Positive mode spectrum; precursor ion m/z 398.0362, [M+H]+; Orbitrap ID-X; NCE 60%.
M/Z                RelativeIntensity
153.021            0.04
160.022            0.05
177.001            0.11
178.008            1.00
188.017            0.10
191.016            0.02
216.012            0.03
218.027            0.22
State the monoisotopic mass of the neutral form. 397.0288
Which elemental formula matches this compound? C19H12ClN3O3S
PRECURSOR_FORMULA: C19H13ClN3O3S+
For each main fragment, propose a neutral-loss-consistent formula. 218.027 C11H8NO2S+; 188.017 C10H6NOS+; 160.022 C9H6NS+; 153.021 C7H6ClN2+
Molecular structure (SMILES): Clc1ccccc1-c1noc(Cc2nc(-c3ccc4c(c3)OCO4)cs2)n1
